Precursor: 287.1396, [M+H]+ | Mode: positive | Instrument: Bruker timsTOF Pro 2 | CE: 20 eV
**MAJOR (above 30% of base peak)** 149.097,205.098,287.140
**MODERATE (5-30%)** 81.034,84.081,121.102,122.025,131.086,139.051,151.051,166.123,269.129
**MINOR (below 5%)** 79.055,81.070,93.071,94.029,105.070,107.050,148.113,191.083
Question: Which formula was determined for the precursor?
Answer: C16H19N2O3+
Question: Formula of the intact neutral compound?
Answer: C16H18N2O3
Question: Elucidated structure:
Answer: O=C(c1ncccc1O)N1CCCCCC1c1ccco1
